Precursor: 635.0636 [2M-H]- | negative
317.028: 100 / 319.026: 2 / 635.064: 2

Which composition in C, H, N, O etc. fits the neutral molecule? C11H14N2O5S2
Deduce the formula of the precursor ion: C22H27N4O10S4-
Rings/DBs: 6
Which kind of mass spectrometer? Bruker timsTOF Pro 2
Energy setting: 20 eV
Collision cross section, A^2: 220.2
